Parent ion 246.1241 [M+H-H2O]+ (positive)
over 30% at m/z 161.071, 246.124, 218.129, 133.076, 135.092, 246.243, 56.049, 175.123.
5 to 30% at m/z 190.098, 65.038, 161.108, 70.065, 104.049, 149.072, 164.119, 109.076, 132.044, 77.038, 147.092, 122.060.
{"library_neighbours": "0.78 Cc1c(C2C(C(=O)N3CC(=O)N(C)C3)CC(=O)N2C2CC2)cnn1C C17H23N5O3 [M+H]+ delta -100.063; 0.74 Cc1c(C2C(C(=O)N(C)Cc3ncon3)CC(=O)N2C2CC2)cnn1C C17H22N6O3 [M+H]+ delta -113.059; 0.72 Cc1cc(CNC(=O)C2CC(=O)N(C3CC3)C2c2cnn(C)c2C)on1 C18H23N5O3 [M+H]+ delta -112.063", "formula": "C13H17N3O3", "fragments": "218.129 C12H16N3O+; 190.098 C10H12N3O+; 175.123 C11H15N2+; 161.108 C10H13N2+; 161.071 C9H9N2O+; 135.092 C8H11N2+; 133.076 C8H9N2+; 56.049 C3H6N+", "smiles": "Cc1c(C2C(C(=O)O)CC(=O)N2C2CC2)cnn1C", "instrument": "Orbitrap ID-X, MSn scans merged into one pseudo-MS2", "collision_energy": "merged NCE 20/30/40/60"}
